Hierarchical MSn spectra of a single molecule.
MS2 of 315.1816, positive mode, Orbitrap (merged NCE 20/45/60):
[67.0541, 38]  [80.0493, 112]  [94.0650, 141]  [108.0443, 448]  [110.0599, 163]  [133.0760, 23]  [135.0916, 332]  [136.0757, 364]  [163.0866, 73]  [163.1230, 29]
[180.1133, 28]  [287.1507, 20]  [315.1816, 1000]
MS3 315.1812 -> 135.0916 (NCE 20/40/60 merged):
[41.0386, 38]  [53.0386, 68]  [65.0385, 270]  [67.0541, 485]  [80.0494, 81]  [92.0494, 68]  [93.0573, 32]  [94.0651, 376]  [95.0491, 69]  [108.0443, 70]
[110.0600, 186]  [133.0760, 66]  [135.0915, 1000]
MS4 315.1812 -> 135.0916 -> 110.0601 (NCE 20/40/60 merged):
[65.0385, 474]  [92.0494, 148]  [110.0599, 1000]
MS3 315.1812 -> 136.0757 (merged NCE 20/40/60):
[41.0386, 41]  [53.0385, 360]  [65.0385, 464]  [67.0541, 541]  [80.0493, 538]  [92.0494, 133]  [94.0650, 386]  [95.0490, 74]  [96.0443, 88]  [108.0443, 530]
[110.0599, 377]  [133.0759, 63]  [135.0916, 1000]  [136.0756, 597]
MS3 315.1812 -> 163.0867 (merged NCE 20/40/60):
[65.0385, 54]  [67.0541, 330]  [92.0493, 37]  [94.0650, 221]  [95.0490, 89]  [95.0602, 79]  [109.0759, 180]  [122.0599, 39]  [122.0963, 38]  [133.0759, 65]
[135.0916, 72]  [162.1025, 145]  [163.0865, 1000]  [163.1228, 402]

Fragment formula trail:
C17H23N4O2+ -(C9H12N2O2)-> C8H11N2+
C17H23N4O2+ -(C9H13N3O)-> C8H10NO+
C17H23N4O2+ -(C8H12N2O)-> C9H11N2O+
ADDUCT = [M+H]+
FORMULA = C17H22N4O2
SMILES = CCOc1ncccc1CNC(=O)C1CCc2nc(C)[nH]c2C1
